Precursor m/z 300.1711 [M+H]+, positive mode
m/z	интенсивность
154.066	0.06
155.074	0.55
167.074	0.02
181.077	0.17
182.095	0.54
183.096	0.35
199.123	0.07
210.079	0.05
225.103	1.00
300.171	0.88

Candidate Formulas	C17H21N3O2 (+1.5 ppm), C12H22ClN7 (+4.4 ppm), C10H18FN9O (+6.6 ppm), C13H27ClFNO3 (-8.4 ppm); 23 CHNOPSFCl formulas within 10 ppm
Formula	C17H21N3O2
Fragments	225.103 C14H13N2O+; 181.077 C12H9N2+; 155.074 C11H9N+
Groups	alcohol; urea; benzene ring; pyridine
Smiles	CC(NC(=O)NCCCO)c1ccc(-c2ccncc2)cc1
Instrument	Bruker timsTOF Pro 2
Collision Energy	20/40/60 eV combined
Ccs	181.2
